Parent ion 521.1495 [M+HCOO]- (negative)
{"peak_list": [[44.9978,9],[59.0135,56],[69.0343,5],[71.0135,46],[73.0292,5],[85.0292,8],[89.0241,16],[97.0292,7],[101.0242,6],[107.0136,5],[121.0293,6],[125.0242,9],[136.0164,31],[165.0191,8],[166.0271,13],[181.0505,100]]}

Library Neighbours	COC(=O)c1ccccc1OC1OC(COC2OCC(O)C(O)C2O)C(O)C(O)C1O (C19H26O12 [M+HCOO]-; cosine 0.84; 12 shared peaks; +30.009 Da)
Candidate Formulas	C20H31Cl2N4O3P (+0.5 ppm), C19H29ClF4N2O3S (-2.2 ppm), C20H28O13 (-3.6 ppm); 183 CHNOPSFCl formulas within 5 ppm
Formula	C20H28O13
Precursor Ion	C21H29O15-
Fragments	181.0505 C9H9O4-; 136.0164 C7H4O3-; 89.0241 C3H5O3-; 71.0135 C3H3O2-; 59.0135 C2H3O2-
Diagnostic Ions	59.0135 = acetate or sugar cross-ring ion
Rdbe	7
Smiles	O(c1cc(OC)ccc1C(=O)OC)C1OC(COC2OCC(O)C(O)C2O)C(O)C(O)C1O
Name	Primeverin
Instrument	Orbitrap ID-X
Collision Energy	NCE 60%
